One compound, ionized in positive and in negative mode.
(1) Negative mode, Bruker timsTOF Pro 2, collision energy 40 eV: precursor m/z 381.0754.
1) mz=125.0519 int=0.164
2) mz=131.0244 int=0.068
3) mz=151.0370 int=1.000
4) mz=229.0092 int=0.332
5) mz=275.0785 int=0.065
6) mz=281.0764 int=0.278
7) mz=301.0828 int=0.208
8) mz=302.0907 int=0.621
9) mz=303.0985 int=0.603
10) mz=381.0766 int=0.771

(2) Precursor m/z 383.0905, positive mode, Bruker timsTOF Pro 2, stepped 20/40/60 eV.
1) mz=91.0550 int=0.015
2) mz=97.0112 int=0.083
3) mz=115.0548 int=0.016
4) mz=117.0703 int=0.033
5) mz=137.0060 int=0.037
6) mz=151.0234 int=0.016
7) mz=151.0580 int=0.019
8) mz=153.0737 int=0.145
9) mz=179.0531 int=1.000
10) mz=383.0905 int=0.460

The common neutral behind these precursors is 382.0827 from 381.0754 as [M-H]-, 382.0832 from 383.0905 as [M+H]+.
1. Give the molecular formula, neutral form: C17H19FN2O3S2
2. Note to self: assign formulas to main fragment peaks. from the [M-H]- precursor, 303.0985 C16H16FN2OS-, 275.0785 C15H14FNOS-, 229.0092 C8H6FN2O3S-, 131.0244 C7H3N2O-, 125.0519 C6H6FN2-
3. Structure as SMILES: CC1CCc2sc(C(=O)Nc3ccc(F)c(NS(C)(=O)=O)c3)cc2C1
4. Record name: N-(4-fluoro-3-methanesulfonamidophenyl)-5-methyl-4,5,6,7-tetrahydro-1-benzothiophene-2-carboxamide
